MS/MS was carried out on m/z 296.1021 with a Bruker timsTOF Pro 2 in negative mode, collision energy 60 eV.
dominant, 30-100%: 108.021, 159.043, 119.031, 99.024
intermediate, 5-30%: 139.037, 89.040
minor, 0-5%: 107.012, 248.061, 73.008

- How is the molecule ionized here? [M-H]-
- Exact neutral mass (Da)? 297.1089
- Composition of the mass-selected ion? C14H13F3N3O-
- Annotate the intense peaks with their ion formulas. 159.043 C8H6F3-, 139.037 C8H5F2-, 119.031 C8H4F-, 108.021 C4H2N3O-, 99.024 C8H3-
- Interpret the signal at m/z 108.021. C4H2N3O-
- The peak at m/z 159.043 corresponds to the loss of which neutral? C6H7N3O
- Formula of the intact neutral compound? C14H14F3N3O
- DBE: 8
- Functional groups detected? amide; benzene ring; pyrazole; trifluoromethyl
- Give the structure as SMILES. c1c(C(=O)Nc2ccnn2CC)ccc(C)c1C(F)(F)F
